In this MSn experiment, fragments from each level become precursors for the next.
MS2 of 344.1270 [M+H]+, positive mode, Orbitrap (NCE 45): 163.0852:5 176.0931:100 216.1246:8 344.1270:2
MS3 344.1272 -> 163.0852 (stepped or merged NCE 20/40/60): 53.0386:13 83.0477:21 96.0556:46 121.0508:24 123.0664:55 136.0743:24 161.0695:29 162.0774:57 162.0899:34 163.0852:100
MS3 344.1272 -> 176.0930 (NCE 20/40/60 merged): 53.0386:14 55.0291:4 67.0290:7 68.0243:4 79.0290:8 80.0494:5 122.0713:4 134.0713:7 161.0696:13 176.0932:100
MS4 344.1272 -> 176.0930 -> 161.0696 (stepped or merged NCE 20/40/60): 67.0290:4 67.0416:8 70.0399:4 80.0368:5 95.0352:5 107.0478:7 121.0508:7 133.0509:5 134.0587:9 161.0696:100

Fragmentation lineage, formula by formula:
C17H19ClN5O+ -(C10H10ClO)-> C7H9N5+
C17H19ClN5O+ -(C9H9ClO)-> C8H10N5+ -(CH3)-> C7H7N5+
{"formula": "C17H18ClN5O", "name": "3-(4-chlorophenoxy)-1-{5-ethyl-[1,2,4]triazolo[1,5-a]pyrimidin-7-yl}pyrrolidine", "smiles": "c1(OC2CCN(c3cc(CC)nc4ncnn34)C2)ccc(Cl)cc1"}
